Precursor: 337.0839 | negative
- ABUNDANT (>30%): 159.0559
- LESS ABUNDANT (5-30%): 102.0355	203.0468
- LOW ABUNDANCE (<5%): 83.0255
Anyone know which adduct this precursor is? [M-H]-. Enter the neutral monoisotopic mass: 338.0903. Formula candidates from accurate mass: C18H14N2O5 (+2.7 ppm), C16H16F2N2O2S (+3.3 ppm), C9H19N6O4PS (-4.2 ppm), C8H16Cl2N10O (+7.7 ppm); 95 CHNOPSFCl formulas within 10 ppm. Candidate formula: C18H14N2O5. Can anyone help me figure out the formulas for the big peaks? 203.0468 C10H7N2O3-; 159.0559 C9H7N2O-. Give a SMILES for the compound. O=C(OCc1ccc(C(=O)O)cc1)c1ccc(-c2nnc(C)o2)cc1. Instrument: Bruker timsTOF Pro 2. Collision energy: 40 eV. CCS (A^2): 199.3.
